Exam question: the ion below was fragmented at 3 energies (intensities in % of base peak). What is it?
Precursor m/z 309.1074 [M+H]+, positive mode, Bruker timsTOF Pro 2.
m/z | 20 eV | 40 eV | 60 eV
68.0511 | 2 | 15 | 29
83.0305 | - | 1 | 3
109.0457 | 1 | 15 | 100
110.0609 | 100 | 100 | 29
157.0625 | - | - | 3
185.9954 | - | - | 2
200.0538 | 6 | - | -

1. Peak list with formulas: 109.0457 C7H6F+, 68.0511 C4H6N+
2. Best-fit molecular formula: C15H17FN2O2S
3. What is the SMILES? Cc1noc(C)c1CSCC(=O)NCc1ccc(F)cc1
